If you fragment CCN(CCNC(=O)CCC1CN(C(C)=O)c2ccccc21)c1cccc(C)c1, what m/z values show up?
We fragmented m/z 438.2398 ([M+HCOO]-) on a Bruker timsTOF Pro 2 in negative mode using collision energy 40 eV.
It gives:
mass/charge  Height
350.2249  1000
134.0972  298
219.1514  105
392.2298  93
188.1084  60
CCS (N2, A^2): 208.9
